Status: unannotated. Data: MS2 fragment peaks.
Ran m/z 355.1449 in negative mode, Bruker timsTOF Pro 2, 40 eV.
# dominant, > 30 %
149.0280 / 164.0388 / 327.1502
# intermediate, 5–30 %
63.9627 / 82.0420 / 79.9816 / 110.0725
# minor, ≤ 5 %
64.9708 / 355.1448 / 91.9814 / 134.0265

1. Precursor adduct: [M-H]-
2. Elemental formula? C15H24N4O4S
3. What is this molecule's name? N-[1-(1-ethyl-1H-pyrazol-5-yl)-2-oxopiperidin-3-yl]-1-(oxolan-3-yl)methanesulfonamide
4. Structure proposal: CCn1nccc1N1CCCC(NS(=O)(=O)CC2CCOC2)C1=O
